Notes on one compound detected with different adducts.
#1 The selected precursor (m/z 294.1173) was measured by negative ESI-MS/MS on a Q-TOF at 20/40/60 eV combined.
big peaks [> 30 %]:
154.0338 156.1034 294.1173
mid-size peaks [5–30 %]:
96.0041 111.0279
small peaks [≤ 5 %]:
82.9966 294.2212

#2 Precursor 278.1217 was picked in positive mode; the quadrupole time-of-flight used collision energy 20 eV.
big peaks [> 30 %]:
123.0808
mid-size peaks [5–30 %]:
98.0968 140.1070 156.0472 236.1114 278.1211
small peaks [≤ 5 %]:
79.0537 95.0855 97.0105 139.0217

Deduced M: 295.1246 from 294.1173 as [M-H]-; 295.1250 from 278.1217 as [M+H-H2O]+.
Q: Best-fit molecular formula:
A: C15H21NO3S
Q: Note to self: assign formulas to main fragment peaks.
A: from the [M+H-H2O]+ precursor, 236.1114 C13H18NOS+, 156.0472 C7H10NOS+, 140.1070 C8H14NO+, 123.0808 C8H11O+, 98.0968 C6H12N+
Q: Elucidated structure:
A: O=C(O)CC1(NC(=O)CCc2ccsc2)CCCCC1
